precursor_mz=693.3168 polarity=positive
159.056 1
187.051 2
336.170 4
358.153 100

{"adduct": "[2M+Na]+", "formula": "C20H21N3O2", "fragments": "358.153 C20H21N3NaO2+", "rdbe": "12", "smiles": "CC(C)N(Cc1ccccc1)C(=O)Cn1ncc2ccccc2c1=O", "instrument": "Bruker timsTOF Pro 2", "collision_energy": "stepped 20/40/60 eV", "ccs": "256.6"}
